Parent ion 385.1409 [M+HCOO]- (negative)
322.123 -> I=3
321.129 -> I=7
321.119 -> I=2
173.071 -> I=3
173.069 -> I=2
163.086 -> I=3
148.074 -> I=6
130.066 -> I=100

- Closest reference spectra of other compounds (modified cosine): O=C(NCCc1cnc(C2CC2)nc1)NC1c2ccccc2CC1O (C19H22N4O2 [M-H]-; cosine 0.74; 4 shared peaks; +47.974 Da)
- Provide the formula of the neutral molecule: C19H20N2O4
- Which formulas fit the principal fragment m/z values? 163.086 C9H11N2O-; 130.066 C9H8N-
- Functional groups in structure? alcohol, urea, benzene ring
- Structure, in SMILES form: O=C(NCCc1ccc2c(c1)OCO2)NC1c2ccccc2CC1O
- MS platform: Bruker timsTOF Pro 2
- Which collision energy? 40 eV
- CCS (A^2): 192.7
